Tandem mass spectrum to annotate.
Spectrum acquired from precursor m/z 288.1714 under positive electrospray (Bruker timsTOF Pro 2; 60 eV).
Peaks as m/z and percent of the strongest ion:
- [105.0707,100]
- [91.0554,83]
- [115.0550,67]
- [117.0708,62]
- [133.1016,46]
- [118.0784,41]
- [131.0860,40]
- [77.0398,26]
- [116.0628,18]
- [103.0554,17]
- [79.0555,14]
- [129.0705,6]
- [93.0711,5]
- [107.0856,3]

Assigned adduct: [M+H]+. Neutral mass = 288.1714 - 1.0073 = 287.1641 Da.
10 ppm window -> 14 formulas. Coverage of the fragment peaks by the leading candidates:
C7H23FN7O2P +2.2 ppm, 97%
C16H21N3O2 +2.6 ppm, 100%
C9H18FN9O +8.0 ppm, 87%
Given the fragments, C16H21N3O2 is the most plausible formula (+2.6 ppm; RDBE 8).
Can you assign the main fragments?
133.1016 C10H13+, loss of C6H9N3O2
117.0708 C9H9+, loss of C7H13N3O2
115.0550 C9H7+, loss of C7H15N3O2
105.0707 C8H9+, loss of C8H13N3O2
91.0554 C7H7+, loss of C9H15N3O2; benzyl/tropylium
Fragment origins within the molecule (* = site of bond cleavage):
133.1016 *C(C)c1cc(C)cc(C)c1
105.0707 *c1cc(C)cc(C)c1
Confirmed: Cc1cc(C)cc(C(C)NC(=O)Nc2c(C)noc2C)c1 (C16H21N3O2).
